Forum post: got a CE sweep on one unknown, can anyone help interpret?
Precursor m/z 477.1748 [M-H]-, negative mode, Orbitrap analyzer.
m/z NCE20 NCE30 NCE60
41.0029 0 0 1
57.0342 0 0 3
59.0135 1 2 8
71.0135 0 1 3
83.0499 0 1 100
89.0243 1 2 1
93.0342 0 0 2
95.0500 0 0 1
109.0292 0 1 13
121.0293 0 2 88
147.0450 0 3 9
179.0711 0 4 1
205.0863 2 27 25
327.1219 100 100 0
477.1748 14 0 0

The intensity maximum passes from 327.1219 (C19H19O5-) at low energy to 83.0499 (C5H7O-) at high energy.
1. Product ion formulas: 327.1219 C19H19O5-, 205.0863 C12H13O3-, 121.0293 C7H5O2-, 109.0292 C6H5O2-, 83.0499 C5H7O-
2. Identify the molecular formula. C24H30O10
3. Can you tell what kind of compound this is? Phenylpropanoids and polyketides > Diarylheptanoids > Linear diarylheptanoids
4. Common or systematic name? Oregonin
5. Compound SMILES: O=C(CCc1ccc(O)c(O)c1)CC(CCc1ccc(O)c(O)c1)OC1OCC(O)C(O)C1O
